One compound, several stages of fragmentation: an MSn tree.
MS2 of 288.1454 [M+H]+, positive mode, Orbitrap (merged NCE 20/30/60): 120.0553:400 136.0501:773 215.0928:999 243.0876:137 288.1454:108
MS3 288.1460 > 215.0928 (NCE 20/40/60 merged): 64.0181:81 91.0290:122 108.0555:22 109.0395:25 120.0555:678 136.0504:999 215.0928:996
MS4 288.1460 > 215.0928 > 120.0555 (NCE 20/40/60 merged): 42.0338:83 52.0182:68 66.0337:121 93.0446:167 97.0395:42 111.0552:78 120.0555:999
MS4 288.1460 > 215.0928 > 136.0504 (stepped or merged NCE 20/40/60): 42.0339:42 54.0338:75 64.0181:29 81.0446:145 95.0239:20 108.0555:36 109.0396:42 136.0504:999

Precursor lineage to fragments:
C14H18N5O2+ -(C3H7NO)-> C11H11N4O+ -(C5H5NO)-> C6H6N3+
Formula	C14H17N5O2
Smiles	CN(C)C(=O)C1CCCN1C(=O)c1nccn2ccnc12
